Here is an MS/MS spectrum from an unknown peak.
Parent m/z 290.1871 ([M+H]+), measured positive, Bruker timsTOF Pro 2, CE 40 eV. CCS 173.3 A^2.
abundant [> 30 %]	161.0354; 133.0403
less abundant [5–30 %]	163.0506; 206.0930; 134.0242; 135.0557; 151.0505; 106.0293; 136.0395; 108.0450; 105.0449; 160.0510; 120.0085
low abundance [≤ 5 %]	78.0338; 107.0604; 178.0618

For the [M+H]+ case the neutral comes to 290.1871 - 1.0073 = 289.1798 Da.
Formula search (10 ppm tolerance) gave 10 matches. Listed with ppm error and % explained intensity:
C9H23N9S +0.4 ppm, 69%
C16H23N3O2 +2.8 ppm, 100%
C11H24ClN7 +5.7 ppm, 92%
best_formula=C16H23N3O2 ppm_error=+2.8 rdbe=7
Assign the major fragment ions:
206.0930 C10H12N3O2+, loss of C6H12
163.0506 C8H7N2O2+, loss of C8H17N
161.0354 C8H5N2O2+, loss of C8H19N
160.0510 C8H6N3O+, loss of C8H18O
135.0557 C7H7N2O+, loss of C9H17NO
133.0403 C7H5N2O+, loss of C9H19NO
105.0449 C6H5N2+, loss of C10H19NO2
Identity: N-ethyl-N-(2-ethylbutyl)-3-methyl-[1,2]oxazolo[5,4-b]pyridine-5-carboxamide, C16H23N3O2, structure CCC(CC)CN(CC)C(=O)c1cnc2onc(C)c2c1.
